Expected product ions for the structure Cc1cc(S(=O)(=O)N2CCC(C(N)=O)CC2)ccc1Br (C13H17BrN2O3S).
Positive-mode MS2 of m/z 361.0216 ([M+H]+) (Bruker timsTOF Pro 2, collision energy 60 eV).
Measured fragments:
above 30% of base peak:
89.0383,90.0464,168.9652
5-30%:
82.0654
below 5%:
78.0340,196.9697,196.9753,198.9696,234.9229
Ion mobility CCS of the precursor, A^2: 169.4
